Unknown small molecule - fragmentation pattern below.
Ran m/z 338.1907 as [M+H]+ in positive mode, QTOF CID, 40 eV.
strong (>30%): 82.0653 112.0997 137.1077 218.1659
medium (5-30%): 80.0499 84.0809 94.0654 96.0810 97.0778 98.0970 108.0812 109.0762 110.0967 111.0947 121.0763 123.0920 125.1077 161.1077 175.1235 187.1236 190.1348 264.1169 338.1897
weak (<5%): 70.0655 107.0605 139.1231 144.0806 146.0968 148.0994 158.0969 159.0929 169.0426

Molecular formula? C17H27N3O2S
Putative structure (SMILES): CN1C2CCC1CN(c1ccc(S(=O)(=O)C(C)(C)C)nc1)CC2
